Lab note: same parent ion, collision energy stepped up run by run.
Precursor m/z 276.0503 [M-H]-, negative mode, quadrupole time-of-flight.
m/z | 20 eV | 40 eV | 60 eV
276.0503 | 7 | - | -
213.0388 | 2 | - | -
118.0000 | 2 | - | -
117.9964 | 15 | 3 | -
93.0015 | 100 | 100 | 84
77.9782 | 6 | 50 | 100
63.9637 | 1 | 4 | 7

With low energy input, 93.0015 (C2H5O2S-) is the prominent product ion; with high energy input, 77.9782 (CH2O2S-) is.
Formula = C11H13F2NO3S
Smiles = CC(NC(=O)CS(C)(=O)=O)c1ccc(F)cc1F
